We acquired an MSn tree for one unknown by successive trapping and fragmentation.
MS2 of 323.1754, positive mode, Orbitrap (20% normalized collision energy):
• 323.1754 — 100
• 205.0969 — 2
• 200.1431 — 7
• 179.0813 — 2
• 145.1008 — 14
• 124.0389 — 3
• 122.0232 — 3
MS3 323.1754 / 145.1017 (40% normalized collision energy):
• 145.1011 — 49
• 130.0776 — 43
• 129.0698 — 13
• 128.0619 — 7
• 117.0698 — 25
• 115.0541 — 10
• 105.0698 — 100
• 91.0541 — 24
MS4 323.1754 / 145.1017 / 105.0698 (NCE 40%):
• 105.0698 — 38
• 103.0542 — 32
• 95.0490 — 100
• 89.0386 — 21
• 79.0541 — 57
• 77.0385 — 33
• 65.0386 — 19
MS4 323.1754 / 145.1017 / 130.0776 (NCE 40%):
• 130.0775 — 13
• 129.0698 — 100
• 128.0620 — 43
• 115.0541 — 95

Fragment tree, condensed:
C20H23N2O2+, minus C9H10N2O2 gives C11H13+, minus C3H4 gives C8H9+
C20H23N2O2+, minus C9H10N2O2 gives C11H13+, minus CH3 gives C10H10+
How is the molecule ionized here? [M+H]+. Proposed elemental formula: C20H22N2O2. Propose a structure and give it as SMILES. Cc1ccccc1C1CC(N(C(=O)c2cncc(O)c2)C2CC2)C1.
